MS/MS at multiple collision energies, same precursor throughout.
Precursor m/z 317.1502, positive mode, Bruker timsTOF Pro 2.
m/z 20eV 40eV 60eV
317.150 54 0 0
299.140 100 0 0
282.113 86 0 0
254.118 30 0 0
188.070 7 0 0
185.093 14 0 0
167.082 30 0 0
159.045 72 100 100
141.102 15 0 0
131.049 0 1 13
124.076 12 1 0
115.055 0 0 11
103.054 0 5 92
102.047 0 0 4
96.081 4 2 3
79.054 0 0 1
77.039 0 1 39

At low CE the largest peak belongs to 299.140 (C17H19N2O3+); by high CE, 159.045 (C10H7O2+) is largest.
Which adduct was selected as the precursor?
[M+H]+
Top-ranked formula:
C17H20N2O4
Structure, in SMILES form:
Cc1c(C(=O)N2CCCC(O)(CC(N)=O)C2)oc2ccccc12
Substance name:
2-[3-hydroxy-1-(3-methyl-1-benzofuran-2-carbonyl)piperidin-3-yl]acetamide
